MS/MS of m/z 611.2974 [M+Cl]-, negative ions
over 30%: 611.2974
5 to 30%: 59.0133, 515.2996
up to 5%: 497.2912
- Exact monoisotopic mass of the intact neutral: 576.3298
- Formula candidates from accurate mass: C31H51F3O2S2 (-0.4 ppm), C32H48O9 (-3.2 ppm), C28H53ClN4O2S2 (-3.2 ppm), C29H45FN6O3S (+3.8 ppm), C28H50ClF5N2S (-4.1 ppm); 141 CHNOPSFCl formulas within 5 ppm
- Molecular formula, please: C32H48O9
- The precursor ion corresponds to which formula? C32H48ClO9-
- Annotate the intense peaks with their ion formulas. 497.2912 C30H41O6-, 59.0133 C2H3O2-
- Class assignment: Lipids and lipid-like molecules > Steroids and steroid derivatives > Steroid lactones
- Biosynthetic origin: Terpenoids > Steroids > Cardenolides
- SMILES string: COC1CC(OC2CCC3(C)C(CCC4C3CCC3(C)C(C5=CC(=O)OC5)C(OC(C)=O)CC43O)C2)OC(C)C1O
- Compound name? Oleandrin
- Which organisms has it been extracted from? Nerium oleander, Plumeria obtusa
- Which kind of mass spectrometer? Orbitrap ID-X
- Collision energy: NCE 15
